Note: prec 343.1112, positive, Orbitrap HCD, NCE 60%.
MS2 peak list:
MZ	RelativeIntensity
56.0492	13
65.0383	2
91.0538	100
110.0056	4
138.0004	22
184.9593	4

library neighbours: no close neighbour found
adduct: [M+H]+
formula: C18H18N2O3S
smiles: CC1=C(C(=O)OCc2ccccc2)C(c2ccsc2)NC(=O)N1C
